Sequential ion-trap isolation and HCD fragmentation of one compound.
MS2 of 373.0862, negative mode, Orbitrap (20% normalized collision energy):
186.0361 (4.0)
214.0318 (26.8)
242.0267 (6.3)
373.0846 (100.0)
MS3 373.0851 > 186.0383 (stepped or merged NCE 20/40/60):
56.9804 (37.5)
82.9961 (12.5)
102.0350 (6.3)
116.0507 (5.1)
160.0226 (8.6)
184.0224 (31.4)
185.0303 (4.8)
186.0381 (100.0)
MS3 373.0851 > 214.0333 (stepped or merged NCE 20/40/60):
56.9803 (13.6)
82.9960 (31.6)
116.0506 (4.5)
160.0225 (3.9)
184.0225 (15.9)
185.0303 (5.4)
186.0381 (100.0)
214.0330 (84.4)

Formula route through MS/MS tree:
C18H17N2O5S- -(C6H9NO4)-> C12H8NOS-
ADDUCT	[M-H]-
FORMULA	C18H18N2O5S
SMILES	O=C(C1=C(O)C(=O)N(CCOCCO)C1c1ccccn1)c1cccs1
